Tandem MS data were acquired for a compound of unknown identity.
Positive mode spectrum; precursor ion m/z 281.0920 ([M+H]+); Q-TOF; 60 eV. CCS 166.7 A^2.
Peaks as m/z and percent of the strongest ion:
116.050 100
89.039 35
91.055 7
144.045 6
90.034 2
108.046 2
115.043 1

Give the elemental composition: C16H12N2O3
Connectivity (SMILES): O=C(O)c1ccc(NC(=O)c2cccc3cc[nH]c23)cc1
Identified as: 4-(1H-indole-7-amido)benzoic acid
